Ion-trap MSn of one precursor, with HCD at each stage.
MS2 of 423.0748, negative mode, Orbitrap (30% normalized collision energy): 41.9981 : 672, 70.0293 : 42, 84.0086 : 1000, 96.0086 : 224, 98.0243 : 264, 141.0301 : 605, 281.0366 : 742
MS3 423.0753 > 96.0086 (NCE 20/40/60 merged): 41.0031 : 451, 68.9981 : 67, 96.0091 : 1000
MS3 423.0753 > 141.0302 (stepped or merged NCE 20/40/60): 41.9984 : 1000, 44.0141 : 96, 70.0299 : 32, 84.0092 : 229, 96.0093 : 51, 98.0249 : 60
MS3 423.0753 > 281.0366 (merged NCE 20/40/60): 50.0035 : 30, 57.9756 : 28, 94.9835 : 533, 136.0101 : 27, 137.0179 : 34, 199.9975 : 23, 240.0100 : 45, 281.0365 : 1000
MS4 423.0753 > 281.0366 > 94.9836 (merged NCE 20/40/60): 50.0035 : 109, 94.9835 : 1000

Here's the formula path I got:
C18H14F3N4O3S- -(C14H12F3N3OS)-> C4H2NO2-
C18H14F3N4O3S- -(C5H6N2O3)-> C13H8F3N2S-
1. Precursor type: [M-H]-
2. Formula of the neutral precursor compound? C18H15F3N4O3S
3. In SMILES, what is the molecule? c12sc(C(=O)NCC3CNC(=O)O3)cc1c(C)nn2-c1cccc(C(F)(F)F)c1
